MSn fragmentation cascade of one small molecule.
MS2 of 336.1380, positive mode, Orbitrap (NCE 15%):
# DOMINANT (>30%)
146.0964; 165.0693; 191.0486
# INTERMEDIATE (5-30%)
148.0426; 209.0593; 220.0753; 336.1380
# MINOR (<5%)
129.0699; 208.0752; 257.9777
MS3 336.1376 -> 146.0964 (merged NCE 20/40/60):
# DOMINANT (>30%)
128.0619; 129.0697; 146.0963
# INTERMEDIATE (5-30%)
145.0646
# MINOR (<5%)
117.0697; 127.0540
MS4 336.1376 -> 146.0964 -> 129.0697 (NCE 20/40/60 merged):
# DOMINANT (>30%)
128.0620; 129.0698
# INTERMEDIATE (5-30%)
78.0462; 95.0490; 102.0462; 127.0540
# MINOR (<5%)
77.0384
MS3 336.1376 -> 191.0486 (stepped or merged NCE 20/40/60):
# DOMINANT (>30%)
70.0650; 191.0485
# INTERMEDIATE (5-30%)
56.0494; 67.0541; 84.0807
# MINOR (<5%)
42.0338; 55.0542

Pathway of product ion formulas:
C16H22N3O3S+ -(C6H10N2O3S)-> C10H12N+ -(H3N)-> C10H9+
C16H22N3O3S+ -(C10H11N)-> C6H11N2O3S+
1. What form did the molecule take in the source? [M+H]+
2. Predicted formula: C16H21N3O3S
3. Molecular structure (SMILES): NS(=O)(=O)CC1CCCN1C(=O)NC1C2Cc3ccccc3C21
